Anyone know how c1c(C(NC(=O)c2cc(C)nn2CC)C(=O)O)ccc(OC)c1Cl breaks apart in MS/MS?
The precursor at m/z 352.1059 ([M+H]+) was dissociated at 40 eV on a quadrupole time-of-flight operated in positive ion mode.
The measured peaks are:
|| MZ || rel_int ||
|| 108.0570 || 0.13 ||
|| 109.0399 || 1.00 ||
|| 111.0919 || 0.11 ||
|| 137.0712 || 0.09 ||
|| 143.0264 || 0.21 ||
|| 154.0979 || 0.13 ||
|| 164.0474 || 0.36 ||
|| 170.0375 || 0.18 ||
|| 171.0214 || 0.45 ||
|| 199.0164 || 0.37 ||
